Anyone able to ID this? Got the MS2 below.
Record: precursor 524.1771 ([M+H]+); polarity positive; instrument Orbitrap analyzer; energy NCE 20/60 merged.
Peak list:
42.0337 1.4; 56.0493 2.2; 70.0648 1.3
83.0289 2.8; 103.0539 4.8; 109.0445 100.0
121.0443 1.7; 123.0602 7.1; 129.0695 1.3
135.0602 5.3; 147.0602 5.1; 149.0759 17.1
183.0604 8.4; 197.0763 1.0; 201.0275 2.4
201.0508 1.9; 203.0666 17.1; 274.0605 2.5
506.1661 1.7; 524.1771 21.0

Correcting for [M+H]+, the parent compound comes out at 524.1771 - 1.0073 = 523.1698 Da.
formula_candidates=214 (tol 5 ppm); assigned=C28H27ClF5NO; error=-0.6 ppm; rdbe=13
Can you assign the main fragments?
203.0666 C13H9F2+, loss of C15H19ClF3NO
183.0604 C13H8F+, loss of C15H20ClF4NO
149.0759 C10H10F+, loss of C18H18ClF4NO
147.0602 C10H8F+, loss of C18H20ClF4NO
135.0602 C9H8F+, loss of C19H20ClF4NO
123.0602 C8H8F+, loss of C20H20ClF4NO
109.0445 C7H6F+, loss of C21H22ClF4NO; fluorobenzyl
103.0539 C8H7+, loss of C20H21ClF5NO
Substructures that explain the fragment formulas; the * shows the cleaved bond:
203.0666 *C(c1ccc(F)cc1)c1ccc(F)cc1
The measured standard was Penfluridol (C28H27ClF5NO), SMILES FC(F)(F)c1cc(C2(O)CCN(CCCC(c3ccc(F)cc3)c3ccc(F)cc3)CC2)ccc1Cl.
Can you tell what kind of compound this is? Benzenoids > Benzene and substituted derivatives > Diphenylmethanes
